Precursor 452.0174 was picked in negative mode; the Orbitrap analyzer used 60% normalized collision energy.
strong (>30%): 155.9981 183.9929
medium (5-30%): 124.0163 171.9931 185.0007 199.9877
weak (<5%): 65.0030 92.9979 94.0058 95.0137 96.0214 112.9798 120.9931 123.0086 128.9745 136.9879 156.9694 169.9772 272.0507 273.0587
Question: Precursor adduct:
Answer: [M-H]-
Question: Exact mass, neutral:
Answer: 453.0249
Question: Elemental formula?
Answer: C20H14ClF2NO5S
Question: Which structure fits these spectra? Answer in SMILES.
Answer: COC(=O)c1cc(Cl)c(O)c(S(=O)(=O)Nc2cc(-c3ccccc3)c(F)cc2F)c1
